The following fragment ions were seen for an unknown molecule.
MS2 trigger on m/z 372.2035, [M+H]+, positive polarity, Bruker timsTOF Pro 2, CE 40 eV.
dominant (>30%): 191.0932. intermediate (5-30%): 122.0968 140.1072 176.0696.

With [M+H]+ as the ion type, we get M = 372.2035 - 1.0073 = 371.1962.
50 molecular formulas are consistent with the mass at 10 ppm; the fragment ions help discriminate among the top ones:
C19H25N5O3 +1.3 ppm, 100%
C16H26FN5O4 -1.8 ppm, 100%
C17H22FN9 -5.4 ppm, 100%
NOTE: C19H25N5O3 and C17H22FN9 tie on coverage -> reporting C19H25N5O3 (+1.3 ppm, RDBE 10)
Fragment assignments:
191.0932 C9H11N4O+, loss of C10H15NO2
140.1072 C8H14NO+, loss of C11H12N4O2
122.0968 C8H12N+, loss of C11H14N4O3
Assigned: 3-(1-acetylpiperidin-4-yl)-N-[5-(2-methoxyphenyl)-4H-1,2,4-triazol-3-yl]propanamide / C19H25N5O3 / COc1ccccc1-c1nnc(NC(=O)CCC2CCN(C(C)=O)CC2)[nH]1
